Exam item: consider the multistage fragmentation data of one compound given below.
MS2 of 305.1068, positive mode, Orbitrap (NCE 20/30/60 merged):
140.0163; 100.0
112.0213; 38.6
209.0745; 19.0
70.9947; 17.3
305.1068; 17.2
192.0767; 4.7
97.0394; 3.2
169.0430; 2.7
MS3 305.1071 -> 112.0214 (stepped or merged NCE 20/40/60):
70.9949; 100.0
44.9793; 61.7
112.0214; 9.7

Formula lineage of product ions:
C14H17N4O2S+ -(C9H11N3O2)-> C5H6NS+
- State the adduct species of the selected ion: [M+H]+
- Candidate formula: C14H16N4O2S
- Elucidated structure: n1ccnc(OC2CCN(C(=O)c3sc(C)nc3C)C2)c1
